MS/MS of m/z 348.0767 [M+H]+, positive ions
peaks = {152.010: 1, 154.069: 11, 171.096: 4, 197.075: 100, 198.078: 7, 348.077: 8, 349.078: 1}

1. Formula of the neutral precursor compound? C12H15F2N5OS2
2. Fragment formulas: 197.075 C9H13N2OS+
3. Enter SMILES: CC(C)(C)c1csc(CNC(=O)Nc2nnc(C(F)F)s2)n1
4. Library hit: 3-[(4-tert-butyl-1,3-thiazol-2-yl)methyl]-1-[5-(difluoromethyl)-1,3,4-thiadiazol-2-yl]urea
5. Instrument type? Bruker timsTOF Pro 2
6. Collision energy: 20 eV
7. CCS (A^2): 176.9
